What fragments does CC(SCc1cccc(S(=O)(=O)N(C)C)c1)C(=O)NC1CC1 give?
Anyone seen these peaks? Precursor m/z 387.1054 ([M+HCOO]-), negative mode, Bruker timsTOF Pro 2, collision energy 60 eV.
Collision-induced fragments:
Ion m/z: 108.012 120.004 121.011 122.020 184.974 230.032
INTENSITY: 5 4 100 11 46 3
ann: [C2H6NO2S-] [C7H4S-] [C7H5S-] [C7H6S-] [C7H5O2S2-] [C9H12NO2S2-]
CCS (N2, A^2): 183.2
